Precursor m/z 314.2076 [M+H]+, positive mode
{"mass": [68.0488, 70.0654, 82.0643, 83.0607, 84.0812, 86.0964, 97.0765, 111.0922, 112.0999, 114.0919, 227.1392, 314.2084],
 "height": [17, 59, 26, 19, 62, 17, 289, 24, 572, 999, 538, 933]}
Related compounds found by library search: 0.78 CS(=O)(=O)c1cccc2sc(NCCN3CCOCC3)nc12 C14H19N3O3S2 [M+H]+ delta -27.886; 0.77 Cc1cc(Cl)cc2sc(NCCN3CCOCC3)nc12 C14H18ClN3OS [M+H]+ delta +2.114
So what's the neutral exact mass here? 313.2002
Formulas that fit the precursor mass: C15H27N3O4 (+0.5 ppm), C12H28FN3O5 (-3.1 ppm), C16H28FN3S (+4.9 ppm); 16 CHNOPSFCl formulas within 10 ppm
Proposed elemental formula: C15H27N3O4
Can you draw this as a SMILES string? O=C(O)C1(N2CCN(CCN3CCOCC3)CC2)CCOC1
MS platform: Bruker timsTOF Pro 2
Which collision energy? stepped 20/40/60 eV
CCS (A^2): 173.6
